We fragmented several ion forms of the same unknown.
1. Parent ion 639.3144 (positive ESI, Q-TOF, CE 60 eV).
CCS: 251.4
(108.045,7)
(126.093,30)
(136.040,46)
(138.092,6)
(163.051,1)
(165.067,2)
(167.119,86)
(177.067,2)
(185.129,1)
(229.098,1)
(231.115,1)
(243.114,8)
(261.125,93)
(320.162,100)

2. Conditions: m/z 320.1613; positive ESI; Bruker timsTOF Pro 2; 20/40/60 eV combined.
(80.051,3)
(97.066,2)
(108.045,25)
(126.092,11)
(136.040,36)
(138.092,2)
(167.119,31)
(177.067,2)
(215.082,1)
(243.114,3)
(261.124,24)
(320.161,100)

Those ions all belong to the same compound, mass 319.1536 from 639.3144 as [2M+H]+, 319.1540 from 320.1613 as [M+H]+.
MolecularFormula:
C16H21N3O4
Main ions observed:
from the [2M+H]+ precursor, 320.162 C16H22N3O4+; 261.125 C14H17N2O3+; 167.119 C9H15N2O+; 136.040 C7H6NO2+; 126.093 C7H12NO+
Proposed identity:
(3aR,7aR)-2-(2-hydroxy-6-methylpyridine-4-carbonyl)-N-methyl-octahydropyrano[3,4-c]pyrrole-7a-carboxamide
Enter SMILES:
CNC(=O)C12CCOCC1CN(C(=O)c1cc(C)nc(O)c1)C2
